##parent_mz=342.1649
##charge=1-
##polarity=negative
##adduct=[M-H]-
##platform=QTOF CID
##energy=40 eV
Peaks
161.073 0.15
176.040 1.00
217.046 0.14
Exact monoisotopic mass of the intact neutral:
343.1718
Possible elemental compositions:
C19H25N3OS (+1.0 ppm), C20H26NO2P (+6.0 ppm), C16H29N3OS2 (-8.8 ppm), C16H26ClF4N (+9.3 ppm); 43 CHNOPSFCl formulas within 10 ppm
Which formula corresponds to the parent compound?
C19H25N3OS
Peak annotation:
217.046 C11H9N2OS-, 176.040 C9H8N2S-
Which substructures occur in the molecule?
amide, nitrile, thioether, pyridine
What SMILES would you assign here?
Cc1nc(SCC(=O)NCCC2=CCCCC2)c(C#N)c(C)c1C
